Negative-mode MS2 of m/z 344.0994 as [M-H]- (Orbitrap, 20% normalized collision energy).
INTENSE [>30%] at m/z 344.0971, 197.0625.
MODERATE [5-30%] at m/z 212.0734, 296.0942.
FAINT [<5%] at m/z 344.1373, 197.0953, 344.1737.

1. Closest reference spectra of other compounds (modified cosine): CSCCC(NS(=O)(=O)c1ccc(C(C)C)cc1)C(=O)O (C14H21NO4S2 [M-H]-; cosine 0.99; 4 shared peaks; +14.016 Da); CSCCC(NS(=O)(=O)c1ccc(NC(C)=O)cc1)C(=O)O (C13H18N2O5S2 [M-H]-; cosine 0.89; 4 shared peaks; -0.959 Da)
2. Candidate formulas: C15H23NO4S2 (-0.5 ppm), C13H17F2N5O2S (-1.2 ppm), C17H22Cl2FNO (+1.2 ppm); 32 CHNOPSFCl formulas within 5 ppm
3. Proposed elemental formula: C15H23NO4S2
4. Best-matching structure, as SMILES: CSCCC(NS(=O)(=O)c1ccc(C(C)(C)C)cc1)C(=O)O
